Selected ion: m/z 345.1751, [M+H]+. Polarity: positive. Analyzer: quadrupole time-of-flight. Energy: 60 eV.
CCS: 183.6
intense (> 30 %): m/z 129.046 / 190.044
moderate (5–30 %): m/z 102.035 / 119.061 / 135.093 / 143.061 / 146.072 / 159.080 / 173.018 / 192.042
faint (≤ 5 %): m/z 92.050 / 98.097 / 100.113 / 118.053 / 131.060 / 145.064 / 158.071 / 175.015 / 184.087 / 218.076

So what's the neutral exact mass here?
344.1671
Which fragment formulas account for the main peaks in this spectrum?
190.044 C9H8N3S+, 173.018 C9H5N2S+, 146.072 C8H8N3+, 143.061 C9H7N2+, 129.046 C8H5N2+
Identify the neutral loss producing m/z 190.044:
C9H17NO
Neutral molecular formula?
C18H24N4OS
Which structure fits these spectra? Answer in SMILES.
CC1CCN(C(=O)C(C)SCc2nc(N)c3ccccc3n2)CC1
